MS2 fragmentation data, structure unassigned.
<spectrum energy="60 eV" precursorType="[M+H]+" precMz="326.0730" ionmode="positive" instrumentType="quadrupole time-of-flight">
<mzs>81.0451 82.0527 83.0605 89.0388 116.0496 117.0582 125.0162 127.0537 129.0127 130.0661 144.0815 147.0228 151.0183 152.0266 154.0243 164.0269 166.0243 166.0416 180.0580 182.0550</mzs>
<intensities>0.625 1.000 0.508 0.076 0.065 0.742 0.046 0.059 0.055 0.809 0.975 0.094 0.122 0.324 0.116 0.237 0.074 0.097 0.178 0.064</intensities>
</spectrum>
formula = C14H16ClN3O2S
smiles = c1c(S(=O)(=O)N2CCCCc3cc(Cl)ccc32)cnn1C
name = 7-chloro-1-[(1-methyl-1H-pyrazol-4-yl)sulfonyl]-2,3,4,5-tetrahydro-1H-1-benzazepine
